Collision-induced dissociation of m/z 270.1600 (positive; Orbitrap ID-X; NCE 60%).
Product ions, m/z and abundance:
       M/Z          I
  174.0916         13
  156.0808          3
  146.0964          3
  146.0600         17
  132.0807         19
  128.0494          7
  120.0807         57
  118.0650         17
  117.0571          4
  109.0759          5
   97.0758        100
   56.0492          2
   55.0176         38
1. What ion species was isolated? [M+H]+
2. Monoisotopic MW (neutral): 269.1528
3. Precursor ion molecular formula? C16H20N3O+
4. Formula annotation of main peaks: 120.0807 C8H10N+, 97.0758 C5H9N2+, 55.0176 C3H3O+
5. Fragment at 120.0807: C8H10N+
6. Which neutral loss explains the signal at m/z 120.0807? C8H10N2O
7. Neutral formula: C16H19N3O
8. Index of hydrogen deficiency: 9
9. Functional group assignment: amide, benzene ring, pyrazole
10. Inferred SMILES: c1cccc2c1N(C(=O)CCn1nc(C)cc1C)CC2
